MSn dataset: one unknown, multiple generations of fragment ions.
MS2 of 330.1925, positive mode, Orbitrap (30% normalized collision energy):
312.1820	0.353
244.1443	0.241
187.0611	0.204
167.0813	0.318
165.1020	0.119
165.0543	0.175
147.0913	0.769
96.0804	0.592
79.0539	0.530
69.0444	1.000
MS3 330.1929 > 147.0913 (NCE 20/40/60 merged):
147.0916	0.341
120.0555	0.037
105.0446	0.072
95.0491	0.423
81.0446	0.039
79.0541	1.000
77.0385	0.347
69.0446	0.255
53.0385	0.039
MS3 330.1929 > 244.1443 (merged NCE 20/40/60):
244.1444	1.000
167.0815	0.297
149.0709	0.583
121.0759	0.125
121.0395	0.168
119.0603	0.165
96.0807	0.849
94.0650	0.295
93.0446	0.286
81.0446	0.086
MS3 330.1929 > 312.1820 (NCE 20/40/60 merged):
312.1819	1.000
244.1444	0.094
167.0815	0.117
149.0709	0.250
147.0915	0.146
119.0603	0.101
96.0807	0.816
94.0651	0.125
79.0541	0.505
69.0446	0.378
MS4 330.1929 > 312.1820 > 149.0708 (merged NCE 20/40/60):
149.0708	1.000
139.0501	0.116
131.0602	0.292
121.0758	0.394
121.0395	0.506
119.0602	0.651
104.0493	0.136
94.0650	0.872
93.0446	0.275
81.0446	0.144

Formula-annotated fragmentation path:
C17H24N5O2+ -(C8H13N3O2)-> C9H11N2+
C17H24N5O2+ -(C3H6N2O)-> C14H18N3O+
C17H24N5O2+ -(H2O)-> C17H22N5O+ -(C9H13N3)-> C8H9N2O+
Q: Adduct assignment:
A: [M+H]+
Q: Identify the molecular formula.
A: C17H23N5O2
Q: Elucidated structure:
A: O=C(NC1CC(Cn2cccn2)CC1O)c1[nH]ncc1C1CCC1
